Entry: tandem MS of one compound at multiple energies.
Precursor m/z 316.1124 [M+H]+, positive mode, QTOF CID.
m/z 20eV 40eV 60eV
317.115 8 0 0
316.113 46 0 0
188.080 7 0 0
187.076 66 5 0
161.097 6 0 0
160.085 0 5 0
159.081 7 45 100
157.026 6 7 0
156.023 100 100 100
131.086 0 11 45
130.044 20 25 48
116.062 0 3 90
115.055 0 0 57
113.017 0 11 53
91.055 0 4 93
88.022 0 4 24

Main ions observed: 187.076 C12H11O2+, 159.081 C11H11O+, 156.023 C5H6N3OS+, 131.086 C10H11+, 130.044 C4H8N3S+, 116.062 C9H8+, 115.055 C9H7+, 113.017 C4H5N2S+
MolecularFormula: C16H17N3O2S
What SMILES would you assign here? CCc1nnc(NC(=O)Cc2coc3c(C)c(C)ccc23)s1
